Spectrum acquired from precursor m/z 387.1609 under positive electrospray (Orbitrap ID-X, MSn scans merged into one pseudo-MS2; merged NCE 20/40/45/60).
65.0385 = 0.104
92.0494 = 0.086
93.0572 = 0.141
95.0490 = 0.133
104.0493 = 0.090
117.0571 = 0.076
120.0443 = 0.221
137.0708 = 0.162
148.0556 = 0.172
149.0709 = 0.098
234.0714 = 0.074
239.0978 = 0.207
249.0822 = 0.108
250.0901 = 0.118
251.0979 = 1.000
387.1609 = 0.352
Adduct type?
[M+H]+
Molecular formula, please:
C23H19FN4O
Resolved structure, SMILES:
c1ccccc1-n1cc(CNC(=O)Cc2cccnc2)c(-c2ccc(F)cc2)n1
